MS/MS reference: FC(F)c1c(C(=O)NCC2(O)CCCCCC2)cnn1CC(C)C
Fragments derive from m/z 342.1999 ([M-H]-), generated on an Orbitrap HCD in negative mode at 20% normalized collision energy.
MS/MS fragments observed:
strong (>30%): 342.200 [C17H26F2N3O2-]
medium (5-30%): 134.097 [C9H12N-] 173.089 [C8H11F2N2-] 192.078 258.197 [C16H24N3-] 274.192 [C16H24N3O-] 302.187 [C17H24N3O2-]
weak (<5%): 190.098 [C10H12N3O-]
